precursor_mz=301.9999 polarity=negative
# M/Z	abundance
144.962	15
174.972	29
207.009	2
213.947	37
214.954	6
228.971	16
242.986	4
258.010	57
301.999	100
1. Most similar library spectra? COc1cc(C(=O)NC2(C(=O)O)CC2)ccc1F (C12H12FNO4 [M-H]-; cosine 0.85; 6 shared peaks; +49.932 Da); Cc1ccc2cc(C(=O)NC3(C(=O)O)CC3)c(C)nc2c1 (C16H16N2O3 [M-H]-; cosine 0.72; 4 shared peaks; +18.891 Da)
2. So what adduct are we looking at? [M-H]-
3. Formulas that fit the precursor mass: C12H11Cl2NO4 (+2.2 ppm), C11H5N5O4S (+3.1 ppm), C9H13ClF2NO2PS (+3.5 ppm), C9H2FN9OS (-5.0 ppm), C14H7FNO4P (-8.2 ppm); 62 CHNOPSFCl formulas within 10 ppm
4. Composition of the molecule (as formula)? C12H11Cl2NO4
5. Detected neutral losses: CO2 (carbon dioxide) to 258.010
6. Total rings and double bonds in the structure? 7
7. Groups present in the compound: carboxylic acid, amide, methoxy, benzene ring, aryl chloride
8. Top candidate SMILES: COc1c(Cl)cc(C(=O)NC2(C(=O)O)CC2)cc1Cl
9. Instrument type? Bruker timsTOF Pro 2
10. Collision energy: 20 eV
11. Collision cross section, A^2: 168.5
